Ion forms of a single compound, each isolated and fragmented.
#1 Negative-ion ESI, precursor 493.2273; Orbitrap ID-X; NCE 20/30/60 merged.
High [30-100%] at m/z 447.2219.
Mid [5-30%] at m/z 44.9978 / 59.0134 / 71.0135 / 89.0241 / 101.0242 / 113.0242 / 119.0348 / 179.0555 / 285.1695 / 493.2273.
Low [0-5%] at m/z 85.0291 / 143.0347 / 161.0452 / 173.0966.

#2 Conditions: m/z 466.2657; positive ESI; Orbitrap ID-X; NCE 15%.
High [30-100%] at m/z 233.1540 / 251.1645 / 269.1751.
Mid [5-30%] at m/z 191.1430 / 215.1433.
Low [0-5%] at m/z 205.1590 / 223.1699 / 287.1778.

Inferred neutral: 448.2291 from 493.2273 as [M+HCOO]-; 448.2319 from 466.2657 as [M+NH4]+
{"formula": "C21H36O10", "fragments": "from the [M+NH4]+ precursor, 269.1751 C15H25O4+, 251.1645 C15H23O3+, 233.1540 C15H21O2+, 215.1433 C15H19O+, 191.1430 C13H19O+", "class": "Lipids and lipid-like molecules > Prenol lipids > Terpene glycosides", "smiles": "CC(C)(OC1OC(CO)C(O)C(O)C1O)C1CCC(O)(CO)C2CC(=O)C(C)(O)C2C1", "name": "Atractyloside A", "reported_from": "Atractylodes lancea, Atractylodes japonica, Atractylodes macrocephala"}
